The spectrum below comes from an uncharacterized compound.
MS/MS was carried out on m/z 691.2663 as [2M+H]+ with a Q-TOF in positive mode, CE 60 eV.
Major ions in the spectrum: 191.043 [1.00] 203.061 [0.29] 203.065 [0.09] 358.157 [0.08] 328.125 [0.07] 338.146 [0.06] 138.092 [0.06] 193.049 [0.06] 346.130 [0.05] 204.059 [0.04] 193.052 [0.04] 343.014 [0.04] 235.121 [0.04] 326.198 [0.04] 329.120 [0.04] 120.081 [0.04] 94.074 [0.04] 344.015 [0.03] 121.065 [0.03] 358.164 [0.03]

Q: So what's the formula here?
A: C15H18F3N3O3
Q: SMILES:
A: Cc1nn(CC(F)(F)F)cc1C(=O)N1CCC2(CC1)CC2C(=O)O
